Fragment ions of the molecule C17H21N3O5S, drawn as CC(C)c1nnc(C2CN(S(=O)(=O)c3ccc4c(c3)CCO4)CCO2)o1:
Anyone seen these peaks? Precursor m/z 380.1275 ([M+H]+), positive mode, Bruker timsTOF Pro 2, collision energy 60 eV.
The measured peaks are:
119.050:100[C8H7O+] 91.055:66[C7H7+] 135.045:31 107.050:6[C7H7O+] 65.039:6[C5H5+] 147.055:3[C8H7N2O+] 77.039:3[C6H5+] 183.012:2[C8H7O3S+] 139.087:2[C7H11N2O+]
